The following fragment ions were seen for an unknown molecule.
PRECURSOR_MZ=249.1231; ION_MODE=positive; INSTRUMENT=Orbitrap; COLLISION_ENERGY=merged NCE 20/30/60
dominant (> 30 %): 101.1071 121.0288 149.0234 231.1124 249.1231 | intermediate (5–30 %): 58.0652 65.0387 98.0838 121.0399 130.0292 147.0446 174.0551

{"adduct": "[M+H]+", "neutral_mass": "248.1161", "precursor_ion": "C13H17N2O3+", "fragments": "231.1124 C13H15N2O2+; 149.0234 C8H5O3+; 101.1071 C5H13N2+", "neutral_losses": "H2O (water) to 231.1124", "formula": "C13H16N2O3", "rdbe": "7", "groups": "carboxylic acid; amide; tertiary amine; benzene ring; piperazine", "smiles": "C1CN(C)CCN1C(=O)c1ccccc1C(=O)O"}
